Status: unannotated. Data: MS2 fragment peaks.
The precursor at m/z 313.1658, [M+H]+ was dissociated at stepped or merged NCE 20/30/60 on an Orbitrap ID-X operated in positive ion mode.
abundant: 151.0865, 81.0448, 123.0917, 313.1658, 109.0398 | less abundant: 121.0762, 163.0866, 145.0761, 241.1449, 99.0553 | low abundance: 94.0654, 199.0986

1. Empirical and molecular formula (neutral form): C17H20N4O2
2. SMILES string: CC(C)n1ccc(CC(=O)N2CCC(=O)Nc3ccccc32)n1
